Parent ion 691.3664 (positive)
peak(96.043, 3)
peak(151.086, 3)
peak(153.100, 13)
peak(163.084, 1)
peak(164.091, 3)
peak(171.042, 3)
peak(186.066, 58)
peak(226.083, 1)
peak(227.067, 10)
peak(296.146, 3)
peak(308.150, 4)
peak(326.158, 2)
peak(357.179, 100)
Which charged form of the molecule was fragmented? [2M+Na]+. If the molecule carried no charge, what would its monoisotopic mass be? 334.1893. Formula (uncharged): C18H26N2O4. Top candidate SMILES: CC=Cc1ccc(OCC(=O)N2CCN(CCO)CC2)c(OC)c1. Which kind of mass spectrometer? Bruker timsTOF Pro 2. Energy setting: 60 eV. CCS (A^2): 283.2.
